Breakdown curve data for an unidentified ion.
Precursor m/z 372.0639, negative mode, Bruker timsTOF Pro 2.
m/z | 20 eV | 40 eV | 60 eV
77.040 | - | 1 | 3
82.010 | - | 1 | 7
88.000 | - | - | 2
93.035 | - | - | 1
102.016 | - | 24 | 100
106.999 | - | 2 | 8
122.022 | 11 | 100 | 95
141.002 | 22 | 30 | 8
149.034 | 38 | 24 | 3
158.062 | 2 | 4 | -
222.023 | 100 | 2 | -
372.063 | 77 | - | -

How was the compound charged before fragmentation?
[M-H]-
Molecular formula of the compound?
C15H14F3N3O3S
2D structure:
Cn1ncc(C(F)(F)F)c1C(=O)NC1CCS(=O)(=O)c2ccccc21
